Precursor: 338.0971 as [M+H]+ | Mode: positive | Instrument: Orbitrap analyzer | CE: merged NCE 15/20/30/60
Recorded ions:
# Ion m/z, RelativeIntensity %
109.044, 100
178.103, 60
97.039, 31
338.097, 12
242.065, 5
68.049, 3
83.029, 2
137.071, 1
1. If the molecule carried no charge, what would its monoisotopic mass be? 337.0896
2. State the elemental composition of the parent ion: C15H17FN3O3S+
3. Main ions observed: 242.065 C11H13FNO2S+, 109.044 C7H6F+, 97.039 C4H5N2O+
4. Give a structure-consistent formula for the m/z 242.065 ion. C11H13FNO2S+
5. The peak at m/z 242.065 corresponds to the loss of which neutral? C4H4N2O
6. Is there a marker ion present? 109.044 = fluorobenzyl
7. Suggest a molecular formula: C15H16FN3O3S
8. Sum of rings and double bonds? 9
9. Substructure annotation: sulfonamide, benzene ring, pyrrolidine, aryl fluoride
10. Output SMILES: O=S(=O)(Cc1cccc(F)c1)N1CCC(Oc2cccnn2)C1
